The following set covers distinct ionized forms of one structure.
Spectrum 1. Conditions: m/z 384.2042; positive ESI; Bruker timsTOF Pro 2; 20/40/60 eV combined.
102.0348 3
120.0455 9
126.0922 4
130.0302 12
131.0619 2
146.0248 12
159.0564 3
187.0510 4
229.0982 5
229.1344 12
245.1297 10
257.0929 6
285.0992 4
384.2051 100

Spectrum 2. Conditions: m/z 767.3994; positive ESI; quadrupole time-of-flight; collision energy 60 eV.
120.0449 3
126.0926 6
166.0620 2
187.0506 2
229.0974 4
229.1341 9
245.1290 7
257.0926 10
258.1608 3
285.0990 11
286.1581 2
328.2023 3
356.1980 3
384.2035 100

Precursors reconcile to 383.1969 from 384.2042 as [M+H]+; 383.1961 from 767.3994 as [2M+H]+.
FORMULA: C20H25N5O3
FRAGMENTS: from the [2M+H]+ precursor, 384.2035 C20H26N5O3+; 285.0990 C14H13N4O3+; 245.1290 C14H17N2O2+; 229.1341 C14H17N2O+; 126.0926 C7H12NO+
SMILES: CC1CCN(C(=O)c2ccc(NC(=O)c3cn(C4CCOC4)nn3)cc2)CC1
